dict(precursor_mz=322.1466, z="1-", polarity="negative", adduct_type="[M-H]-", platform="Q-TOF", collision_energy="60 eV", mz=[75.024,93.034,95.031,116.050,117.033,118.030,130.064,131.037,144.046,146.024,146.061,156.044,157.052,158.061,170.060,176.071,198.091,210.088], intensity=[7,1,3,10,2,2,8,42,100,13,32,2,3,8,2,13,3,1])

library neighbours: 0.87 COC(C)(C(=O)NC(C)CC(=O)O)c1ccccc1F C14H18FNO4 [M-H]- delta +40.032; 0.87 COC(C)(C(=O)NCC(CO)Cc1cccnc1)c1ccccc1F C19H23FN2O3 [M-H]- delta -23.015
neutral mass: 323.1533
candidate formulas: C17H22FNO4 (+1.8 ppm), C15H19F2N5O (-5.8 ppm), C10H25N7OS2 (-7.2 ppm); 31 CHNOPSFCl formulas within 10 ppm
formula: C17H22FNO4
fragments: 176.071 C10H10NO2-; 146.061 C9H8NO-; 144.046 C9H6NO-
smiles: COC(C)(C(=O)N1CCC(CC(=O)O)CC1)c1ccccc1F
